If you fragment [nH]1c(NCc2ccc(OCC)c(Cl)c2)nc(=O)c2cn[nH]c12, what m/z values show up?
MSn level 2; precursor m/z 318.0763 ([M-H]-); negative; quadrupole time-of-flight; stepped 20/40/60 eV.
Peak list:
106.0292 (5) | 108.0209 (6) | 133.0160 (8) C5HN4O- | 134.0242 (3) | 135.0310 (4) C5H3N4O- | 149.0341 (5) | 154.0069 (24) C7H5ClNO- | 179.0020 (23) | 209.0485 (8) | 224.0582 (3) C11H6N5O- | 225.0641 (3) | 252.0530 (2) C12H6N5O2- | 253.0607 (10) C12H7N5O2- | 288.0296 (40) C12H7ClN5O2- | 289.0370 (16) C12H8ClN5O2- | 318.0766 (100) C14H13ClN5O2-
CCS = 178.8
